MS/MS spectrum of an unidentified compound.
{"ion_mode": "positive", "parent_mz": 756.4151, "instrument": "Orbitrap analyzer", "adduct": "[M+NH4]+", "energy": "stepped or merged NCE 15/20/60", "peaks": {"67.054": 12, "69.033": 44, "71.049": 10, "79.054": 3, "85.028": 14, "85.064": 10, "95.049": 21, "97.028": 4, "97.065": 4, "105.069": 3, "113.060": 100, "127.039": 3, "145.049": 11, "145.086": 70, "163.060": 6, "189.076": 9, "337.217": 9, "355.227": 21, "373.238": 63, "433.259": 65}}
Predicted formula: C38H58O14
Structure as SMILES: COC1CC(OC2CCC3(C)C(CCC4C3CCC3(C)C(C5=CC(=O)OC5)C(OC(C)=O)CC43O)C2)OC(C)C1OC1OC(CO)C(O)C(O)C1O
Identify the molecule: Urechitoxin
